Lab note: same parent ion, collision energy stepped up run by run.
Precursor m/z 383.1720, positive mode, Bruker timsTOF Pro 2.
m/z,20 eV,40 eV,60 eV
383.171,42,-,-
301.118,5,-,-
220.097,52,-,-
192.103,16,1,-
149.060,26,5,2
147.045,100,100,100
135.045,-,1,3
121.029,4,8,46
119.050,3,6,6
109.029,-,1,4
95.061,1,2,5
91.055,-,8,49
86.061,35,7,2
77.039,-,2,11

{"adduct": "[M+H]+", "fragments": "220.097 C12H14NO3+; 192.103 C11H14NO2+; 149.060 C9H9O2+; 147.045 C9H7O2+; 121.029 C7H5O2+; 91.055 C7H7+; 86.061 C4H8NO+; 77.039 C6H5+", "formula": "C20H22N4O4", "smiles": "CCN(CC1COc2ccccc2O1)C(=O)c1cc(Cn2cc(C)cn2)on1"}
